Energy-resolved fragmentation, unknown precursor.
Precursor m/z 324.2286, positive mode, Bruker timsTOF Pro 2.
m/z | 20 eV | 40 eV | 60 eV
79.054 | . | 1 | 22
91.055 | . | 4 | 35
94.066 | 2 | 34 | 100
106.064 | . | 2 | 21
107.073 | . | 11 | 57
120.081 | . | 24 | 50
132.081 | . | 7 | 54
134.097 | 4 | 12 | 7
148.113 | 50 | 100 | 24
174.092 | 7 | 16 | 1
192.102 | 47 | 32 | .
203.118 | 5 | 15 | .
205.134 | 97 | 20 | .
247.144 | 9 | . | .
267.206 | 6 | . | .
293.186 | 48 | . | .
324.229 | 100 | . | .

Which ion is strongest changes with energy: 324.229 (C17H30N3O3+) at the low end, 94.066 (C6H8N+) at the high end.
Question: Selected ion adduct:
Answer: [M+H]+
Question: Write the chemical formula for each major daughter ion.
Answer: 293.186 C16H25N2O3+, 205.134 C12H17N2O+, 203.118 C12H15N2O+, 192.102 C11H14NO2+, 174.092 C11H12NO+, 148.113 C10H14N+, 134.097 C9H12N+, 132.081 C9H10N+
Question: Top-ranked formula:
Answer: C17H29N3O3
Question: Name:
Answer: 5-[1-(3-ethoxy-2-hydroxypropyl)piperidin-2-yl]-N,1-dimethyl-1H-pyrrole-2-carboxamide
Question: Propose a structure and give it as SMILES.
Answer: CCOCC(O)CN1CCCCC1c1ccc(C(=O)NC)n1C
